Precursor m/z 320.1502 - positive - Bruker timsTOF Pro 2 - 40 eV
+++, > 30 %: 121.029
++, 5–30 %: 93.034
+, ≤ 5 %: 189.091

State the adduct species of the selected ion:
[M+H]+
Which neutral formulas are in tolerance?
C8H23FN5O5P (+2.6 ppm), C17H21NO5 (+3.0 ppm), C12H21F4NO4 (+7.1 ppm); 33 CHNOPSFCl formulas within 10 ppm
Molecular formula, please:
C17H21NO5
Q: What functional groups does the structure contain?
carboxylic acid, amide, benzene ring, morpholine
Assigned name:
4-[4-(cyclopentyloxy)benzoyl]morpholine-2-carboxylic acid
Identify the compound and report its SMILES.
O=C(O)C1CN(C(=O)c2ccc(OC3CCCC3)cc2)CCO1
